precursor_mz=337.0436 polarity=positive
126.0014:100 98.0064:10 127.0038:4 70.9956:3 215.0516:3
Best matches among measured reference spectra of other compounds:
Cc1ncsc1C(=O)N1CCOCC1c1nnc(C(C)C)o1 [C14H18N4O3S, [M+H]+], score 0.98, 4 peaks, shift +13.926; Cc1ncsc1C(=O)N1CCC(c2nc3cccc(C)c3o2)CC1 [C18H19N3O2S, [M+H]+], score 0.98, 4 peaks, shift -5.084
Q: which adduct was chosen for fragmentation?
[M+H]+
What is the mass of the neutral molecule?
336.0351
Which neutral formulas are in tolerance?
C13H12N4O3S2 (+3.7 ppm), C15H10F2N2O3S (-5.0 ppm), C23H6F2O (-7.0 ppm), C11H14Cl2N4O4 (-8.6 ppm); 124 CHNOPSFCl formulas within 10 ppm
State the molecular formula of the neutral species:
C13H12N4O3S2
What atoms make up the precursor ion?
C13H13N4O3S2+
Predicted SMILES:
Cc1ncsc1-c1nc(-c2cccc(NS(C)(=O)=O)c2)no1
MS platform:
Bruker timsTOF Pro 2
Which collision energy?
40 eV
CCS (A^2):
186.8
